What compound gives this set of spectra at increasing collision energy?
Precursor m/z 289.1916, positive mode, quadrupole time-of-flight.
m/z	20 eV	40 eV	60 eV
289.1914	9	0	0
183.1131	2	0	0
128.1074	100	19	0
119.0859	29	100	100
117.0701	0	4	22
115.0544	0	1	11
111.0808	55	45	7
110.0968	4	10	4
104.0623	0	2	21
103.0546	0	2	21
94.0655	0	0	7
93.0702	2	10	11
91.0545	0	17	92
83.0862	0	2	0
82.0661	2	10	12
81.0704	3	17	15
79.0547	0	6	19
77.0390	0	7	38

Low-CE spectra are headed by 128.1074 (C7H14NO+); high-CE spectra are headed by 119.0859 (C9H11+).
ADDUCT: [M+H]+
FRAGMENTS: 128.1074 C7H14NO+, 119.0859 C9H11+, 117.0701 C9H9+, 115.0544 C9H7+, 111.0808 C7H11O+, 104.0623 C8H8+, 103.0546 C8H7+, 93.0702 C7H9+
FORMULA: C17H24N2O2
SMILES: Cc1ccc(CNC(=O)NC2CC23CCOCC3)c(C)c1
